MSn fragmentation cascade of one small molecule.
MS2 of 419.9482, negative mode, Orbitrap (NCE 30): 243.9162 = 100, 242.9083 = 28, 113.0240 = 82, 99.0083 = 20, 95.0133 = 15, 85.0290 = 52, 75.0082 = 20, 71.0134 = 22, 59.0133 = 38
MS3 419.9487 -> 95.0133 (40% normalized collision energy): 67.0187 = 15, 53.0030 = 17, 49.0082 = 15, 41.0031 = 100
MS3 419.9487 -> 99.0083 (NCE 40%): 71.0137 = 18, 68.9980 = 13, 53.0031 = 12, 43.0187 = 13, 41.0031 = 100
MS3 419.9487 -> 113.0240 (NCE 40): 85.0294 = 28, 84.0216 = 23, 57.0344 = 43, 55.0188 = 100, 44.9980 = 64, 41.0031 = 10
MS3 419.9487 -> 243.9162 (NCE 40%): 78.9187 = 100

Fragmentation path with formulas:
C14H12BrClNO7- -(C9H9BrClNO5)-> C5H3O2-
C14H12BrClNO7- -(C10H9BrClNO4)-> C4H3O3-
C14H12BrClNO7- -(C9H7BrClNO4)-> C5H5O3-
C14H12BrClNO7- -(C6H8O6)-> C8H4BrClNO-
{"adduct": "[M-H]-", "formula": "C14H13BrClNO7", "smiles": "O=C(O)C1OC(Oc2c[nH]c3ccc(Br)c(Cl)c23)C(O)C(O)C1O"}
